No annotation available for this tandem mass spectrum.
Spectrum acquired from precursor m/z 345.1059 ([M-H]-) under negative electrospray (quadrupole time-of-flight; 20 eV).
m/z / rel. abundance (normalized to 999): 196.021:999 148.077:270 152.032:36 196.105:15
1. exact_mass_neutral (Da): 346.1129
2. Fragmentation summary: 196.021 C9H4F2NO2-; 152.032 C8H4F2N-; 148.077 C9H10NO-
3. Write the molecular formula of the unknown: C18H16F2N2O3
4. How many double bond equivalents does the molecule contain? 11
5. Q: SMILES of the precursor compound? O=C(NCC(=O)N1CCCc2cccc(O)c21)c1ccc(F)cc1F
